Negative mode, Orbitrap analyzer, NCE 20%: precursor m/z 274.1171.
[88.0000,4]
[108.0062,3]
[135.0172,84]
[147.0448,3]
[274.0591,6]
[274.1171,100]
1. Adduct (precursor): [M-H]-
2. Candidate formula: C12H16F3N3O
3. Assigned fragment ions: 135.0172 C4H2F3N2-
4. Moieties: amide; pyrazole; trifluoromethyl
5. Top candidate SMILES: CC(C)C1CC(NC(=O)c2[nH]ncc2C(F)(F)F)C1
